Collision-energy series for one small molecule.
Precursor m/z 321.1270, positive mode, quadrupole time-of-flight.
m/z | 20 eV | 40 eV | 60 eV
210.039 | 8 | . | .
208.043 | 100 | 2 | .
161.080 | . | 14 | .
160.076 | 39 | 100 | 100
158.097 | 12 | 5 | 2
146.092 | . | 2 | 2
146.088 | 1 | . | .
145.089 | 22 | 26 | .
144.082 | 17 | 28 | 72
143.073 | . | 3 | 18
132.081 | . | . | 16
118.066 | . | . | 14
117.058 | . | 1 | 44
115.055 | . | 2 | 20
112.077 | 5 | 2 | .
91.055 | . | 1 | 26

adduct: [M+H]+
fragments: 208.043 C10H10NO2S+; 145.089 C10H11N+; 144.082 C10H10N+; 143.073 C10H9N+; 132.081 C9H10N+; 115.055 C9H7+
formula: C16H20N2O3S
smiles: Cc1c(S(=O)(=O)N2CCOCC23CC3)c2ccccc2n1C
